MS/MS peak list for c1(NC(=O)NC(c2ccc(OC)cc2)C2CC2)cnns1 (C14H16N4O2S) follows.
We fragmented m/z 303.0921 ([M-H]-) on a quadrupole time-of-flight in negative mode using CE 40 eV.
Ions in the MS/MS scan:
70.9836:56 71.9915:10 99.9974:100[C2H2N3S-]
Ion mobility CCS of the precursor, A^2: 175.4
